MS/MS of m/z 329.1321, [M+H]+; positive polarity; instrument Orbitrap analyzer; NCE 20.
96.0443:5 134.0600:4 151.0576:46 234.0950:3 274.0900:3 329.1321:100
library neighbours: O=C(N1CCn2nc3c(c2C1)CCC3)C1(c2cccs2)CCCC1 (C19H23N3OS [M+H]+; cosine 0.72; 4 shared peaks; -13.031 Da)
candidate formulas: C10H22ClFN6OS (0.0 ppm), C18H20N2O2S (+0.8 ppm), C13H21ClN6S (+3.4 ppm), C9H21ClN6O5 (-4.2 ppm); 30 CHNOPSFCl formulas within 5 ppm
formula: C18H20N2O2S
fragments: 151.0576 C9H11S+, 134.0600 C8H8NO+, 96.0443 C5H6NO+
smiles: c1(OC2CN(C(=O)C3(c4cccs4)CCCC3)C2)cccnc1
